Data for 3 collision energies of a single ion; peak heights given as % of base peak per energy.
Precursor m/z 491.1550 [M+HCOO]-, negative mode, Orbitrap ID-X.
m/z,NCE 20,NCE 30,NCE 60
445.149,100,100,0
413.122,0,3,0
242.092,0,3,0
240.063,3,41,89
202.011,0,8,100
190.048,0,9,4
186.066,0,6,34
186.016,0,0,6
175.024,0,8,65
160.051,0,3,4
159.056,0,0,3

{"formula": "C22H21F3N4O3", "smiles": "COc1ccc(C(F)(F)F)cc1NC(=O)C1CCCN(c2ccc(-c3ccco3)nn2)C1"}
